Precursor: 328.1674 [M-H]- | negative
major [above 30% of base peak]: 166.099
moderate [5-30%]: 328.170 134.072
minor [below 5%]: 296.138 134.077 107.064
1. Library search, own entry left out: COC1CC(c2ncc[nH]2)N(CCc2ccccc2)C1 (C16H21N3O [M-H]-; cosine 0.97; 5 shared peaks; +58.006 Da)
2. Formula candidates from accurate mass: C18H23N3O3 (+2.2 ppm), C13H24ClN7O (+4.8 ppm), C16H22F3N3O (+9.7 ppm); 36 CHNOPSFCl formulas within 10 ppm
3. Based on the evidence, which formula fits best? C18H23N3O3
4. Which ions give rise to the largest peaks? 166.099 C8H12N3O-; 134.072 C7H8N3-
5. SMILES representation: COCc1cccc(CC(=O)N2CC(OC)CC2c2ncc[nH]2)c1
6. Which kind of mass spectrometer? Bruker timsTOF Pro 2
7. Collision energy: 20 eV
8. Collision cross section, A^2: 181.1
